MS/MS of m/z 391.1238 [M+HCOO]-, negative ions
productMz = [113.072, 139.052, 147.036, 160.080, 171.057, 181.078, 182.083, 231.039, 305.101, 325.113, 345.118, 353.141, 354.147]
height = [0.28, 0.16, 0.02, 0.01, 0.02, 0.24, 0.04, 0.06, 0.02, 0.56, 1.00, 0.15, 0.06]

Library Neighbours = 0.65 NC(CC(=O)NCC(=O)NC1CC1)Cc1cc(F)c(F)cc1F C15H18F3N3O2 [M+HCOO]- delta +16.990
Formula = C14H17F3N4O3
Fragments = 345.118 C14H16F3N4O3-, 231.039 C9H6F3N2O2-, 113.072 C5H9N2O-
Rdbe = 7
Groups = amide, urea, pyridine, pyrrolidine, trifluoromethyl
Smiles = NC(=O)C1CCN(C(=O)NCc2cccnc2OCC(F)(F)F)C1
Name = N1-{[2-(2,2,2-trifluoroethoxy)pyridin-3-yl]methyl}pyrrolidine-1,3-dicarboxamide
Instrument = Bruker timsTOF Pro 2
Collision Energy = 20 eV
Ccs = 187.7
